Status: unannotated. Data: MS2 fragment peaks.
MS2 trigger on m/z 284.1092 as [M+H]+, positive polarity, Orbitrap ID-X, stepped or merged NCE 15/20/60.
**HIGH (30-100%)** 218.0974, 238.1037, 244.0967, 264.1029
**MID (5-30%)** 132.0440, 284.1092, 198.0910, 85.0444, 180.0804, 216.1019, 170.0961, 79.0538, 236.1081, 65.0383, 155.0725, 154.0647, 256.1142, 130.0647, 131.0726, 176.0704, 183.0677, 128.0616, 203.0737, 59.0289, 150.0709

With [M+H]+ as the ion type, we get M = 284.1092 - 1.0073 = 283.1019.
Tolerance 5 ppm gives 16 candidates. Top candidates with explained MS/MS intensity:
C14H15F2NO3 -0.3 ppm, 78%
C7H15F2N7OS -2.7 ppm, 62%
C8H16F2N5O2P +3.4 ppm, 57%
C17H14FNO2 +3.8 ppm, 62%
Record: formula C14H15F2NO3; mass accuracy -0.3 ppm; RDBE 7; chosen by fragment support.
My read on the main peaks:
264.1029 C14H15FNO3+, loss of hydrogen fluoride (FH)
244.0967 C14H14NO3+, loss of F2H2
238.1037 C13H14F2NO+, loss of formic acid (or H2O + CO) (CH2O2)
218.0974 C13H13FNO+, loss of CH3FO2
198.0910 C13H12NO+, loss of CH4F2O2
132.0440 C8H6NO+, loss of C6H10F2O2
85.0444 C5H6F+, loss of C9H10FNO3
Each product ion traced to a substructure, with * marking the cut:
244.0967 *C(*)(C)C1(C(=O)Nc2cccc(CC(=O)O)c2)CC1
238.1037 *Cc1cccc(NC(=O)C2(C(C)(F)F)CC2)c1
Match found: C14H15F2NO3 / N(C(=O)C1(C(C)(F)F)CC1)c1cccc(CC(=O)O)c1
